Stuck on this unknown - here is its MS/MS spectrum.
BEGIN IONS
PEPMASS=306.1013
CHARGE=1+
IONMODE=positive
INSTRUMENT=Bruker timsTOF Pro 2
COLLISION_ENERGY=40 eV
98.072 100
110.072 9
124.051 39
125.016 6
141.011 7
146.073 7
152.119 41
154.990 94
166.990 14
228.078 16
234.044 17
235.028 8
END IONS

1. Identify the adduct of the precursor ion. [M+H]+
2. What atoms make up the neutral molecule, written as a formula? C15H16ClN3O2
3. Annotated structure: Cn1ccnc1NC(=O)c1c(Cl)cccc1OCC1CC1
